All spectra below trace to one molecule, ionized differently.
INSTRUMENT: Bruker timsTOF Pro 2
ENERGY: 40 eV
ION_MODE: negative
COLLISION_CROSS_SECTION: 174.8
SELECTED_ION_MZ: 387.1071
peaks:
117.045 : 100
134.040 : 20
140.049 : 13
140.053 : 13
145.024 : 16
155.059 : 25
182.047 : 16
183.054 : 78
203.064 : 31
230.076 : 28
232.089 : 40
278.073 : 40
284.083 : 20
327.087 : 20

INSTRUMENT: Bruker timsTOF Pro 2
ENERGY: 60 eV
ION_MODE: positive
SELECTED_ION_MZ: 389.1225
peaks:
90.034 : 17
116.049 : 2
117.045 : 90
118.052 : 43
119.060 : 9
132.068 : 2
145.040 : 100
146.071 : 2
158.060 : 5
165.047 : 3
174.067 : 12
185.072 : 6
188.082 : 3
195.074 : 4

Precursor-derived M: 388.1144 from 387.1071 as [M-H]-; 388.1152 from 389.1225 as [M+H]+.
formula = C19H15F3N4O2
fragments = from the [M+H]+ precursor, 174.067 C9H8N3O+, 145.040 C8H5N2O+, 119.060 C7H7N2+, 118.052 C7H6N2+, 117.045 C7H5N2+
smiles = O=C1NCCN(C(=O)c2ccn3ccnc3c2)C1c1ccccc1C(F)(F)F
name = 4-{imidazo[1,2-a]pyridine-7-carbonyl}-3-[2-(trifluoromethyl)phenyl]piperazin-2-one
